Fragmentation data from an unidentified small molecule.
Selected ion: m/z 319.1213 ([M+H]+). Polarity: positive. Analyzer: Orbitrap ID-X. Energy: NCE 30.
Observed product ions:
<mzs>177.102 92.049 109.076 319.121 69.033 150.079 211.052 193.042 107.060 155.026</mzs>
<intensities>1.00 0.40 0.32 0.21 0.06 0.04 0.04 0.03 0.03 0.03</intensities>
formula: C17H19ClN2O2
smiles: Cc1cc(Cl)ccc1OCCCC(=O)NCc1cccnc1
